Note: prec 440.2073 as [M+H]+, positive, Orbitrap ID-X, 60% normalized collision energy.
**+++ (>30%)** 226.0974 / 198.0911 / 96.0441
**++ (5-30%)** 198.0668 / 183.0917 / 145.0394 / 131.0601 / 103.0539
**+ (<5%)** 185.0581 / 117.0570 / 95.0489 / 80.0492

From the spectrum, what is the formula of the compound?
C26H25N5O2
Tentative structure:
O=C(Nc1cc(C2CC2)nn1-c1ccccc1)NC(Cn1ccccc1=O)c1ccccc1
